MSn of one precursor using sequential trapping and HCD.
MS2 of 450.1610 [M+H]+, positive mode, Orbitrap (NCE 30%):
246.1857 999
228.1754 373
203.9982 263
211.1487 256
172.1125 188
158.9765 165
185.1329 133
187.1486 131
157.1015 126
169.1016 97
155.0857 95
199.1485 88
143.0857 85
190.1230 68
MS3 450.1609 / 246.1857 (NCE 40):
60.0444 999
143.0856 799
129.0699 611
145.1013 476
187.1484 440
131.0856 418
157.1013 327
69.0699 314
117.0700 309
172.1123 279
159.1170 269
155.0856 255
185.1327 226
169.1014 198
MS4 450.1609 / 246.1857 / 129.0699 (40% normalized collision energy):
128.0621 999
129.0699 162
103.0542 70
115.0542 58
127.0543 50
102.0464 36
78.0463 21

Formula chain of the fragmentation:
C24H30Cl2NO3+, minus C8H6Cl2O2 gives C16H24NO+, minus C6H15NO gives C10H9+
Formula	C24H29Cl2NO3
Class	Organoheterocyclic compounds / Tetrahydroisoquinolines
Smiles	CC1c2cccc(CCC(C)(C)O)c2CC(CO)N1C(=O)Cc1c(Cl)cccc1Cl
Name	Mevidalen
